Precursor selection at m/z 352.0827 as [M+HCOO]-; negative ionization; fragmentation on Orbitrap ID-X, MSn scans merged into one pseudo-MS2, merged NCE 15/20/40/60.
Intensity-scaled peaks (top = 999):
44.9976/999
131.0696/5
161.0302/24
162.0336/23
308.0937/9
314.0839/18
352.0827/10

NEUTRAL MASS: 307.0856
PRECURSOR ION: C12H11F5N5O2-
FORMULA: C11H10F5N5
RDBE: 7
GROUPS: piperidine, trifluoromethyl
SMILES: FC1(F)CCN(c2ccc3nnc(C(F)(F)F)n3n2)CC1
